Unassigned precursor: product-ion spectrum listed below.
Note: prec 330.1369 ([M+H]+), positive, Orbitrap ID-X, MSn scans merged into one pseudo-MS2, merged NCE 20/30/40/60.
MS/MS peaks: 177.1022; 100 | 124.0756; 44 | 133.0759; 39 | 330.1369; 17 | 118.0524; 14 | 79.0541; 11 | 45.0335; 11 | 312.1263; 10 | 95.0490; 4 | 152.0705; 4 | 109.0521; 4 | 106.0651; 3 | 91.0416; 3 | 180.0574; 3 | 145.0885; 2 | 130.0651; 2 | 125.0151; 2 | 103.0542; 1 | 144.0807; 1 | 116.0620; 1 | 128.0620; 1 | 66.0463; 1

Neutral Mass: 329.1295
Precursor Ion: C18H21ClN3O+
Fragments: 177.1022 C10H13N2O+; 133.0759 C8H9N2+; 118.0524 C7H6N2+
Formula: C18H20ClN3O
Rdbe: 10
Groups: amide; secondary amine; benzene ring; pyridine; piperazine; aryl chloride
Smiles: CCc1ccnc(C(=O)N2CCNC(c3ccc(Cl)cc3)C2)c1
